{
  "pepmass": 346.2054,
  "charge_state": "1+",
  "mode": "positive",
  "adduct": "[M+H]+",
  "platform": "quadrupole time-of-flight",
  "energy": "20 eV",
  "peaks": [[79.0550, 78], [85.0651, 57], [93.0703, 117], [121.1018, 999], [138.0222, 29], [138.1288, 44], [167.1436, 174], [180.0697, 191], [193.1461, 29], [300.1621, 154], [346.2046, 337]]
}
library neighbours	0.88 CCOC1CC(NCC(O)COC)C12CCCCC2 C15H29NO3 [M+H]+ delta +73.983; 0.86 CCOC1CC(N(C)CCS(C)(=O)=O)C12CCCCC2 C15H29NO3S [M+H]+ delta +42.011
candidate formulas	C17H29ClFN3O (-0.6 ppm), C17H31NO4S (+2.2 ppm), C20H28ClN3 (+2.7 ppm), C10H26ClF2N9 (+3.9 ppm), C18H24FN5O (+4.7 ppm); 26 CHNOPSFCl formulas within 10 ppm
formula	C17H31NO4S
smiles	CCOC1CC(NC(=O)C(C)S(=O)(=O)C(C)C)C12CCCCC2
